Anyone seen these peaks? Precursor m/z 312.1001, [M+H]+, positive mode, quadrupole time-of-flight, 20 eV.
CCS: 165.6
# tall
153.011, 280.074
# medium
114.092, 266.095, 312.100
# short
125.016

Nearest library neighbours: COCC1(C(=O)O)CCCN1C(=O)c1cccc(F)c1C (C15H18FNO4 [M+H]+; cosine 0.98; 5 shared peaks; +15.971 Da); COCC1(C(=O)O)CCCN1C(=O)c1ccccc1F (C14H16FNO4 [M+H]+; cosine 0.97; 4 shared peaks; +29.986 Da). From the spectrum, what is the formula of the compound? C15H18ClNO4. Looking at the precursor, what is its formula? C15H19ClNO4+. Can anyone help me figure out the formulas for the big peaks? 280.074 C14H15ClNO3+, 266.095 C14H17ClNO2+, 153.011 C8H6ClO+, 125.016 C7H6Cl+, 114.092 C6H12NO+. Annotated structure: COCC1(C(=O)O)CCCN1C(=O)c1cc(Cl)ccc1C.
